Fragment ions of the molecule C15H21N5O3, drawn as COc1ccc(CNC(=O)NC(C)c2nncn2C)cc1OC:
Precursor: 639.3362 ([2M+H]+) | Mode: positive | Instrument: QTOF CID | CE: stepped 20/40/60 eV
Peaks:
strong (>30%): 127.099 151.076 153.078 320.172
medium (5-30%): 84.056
weak (<5%): 110.072
Collision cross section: 236.5
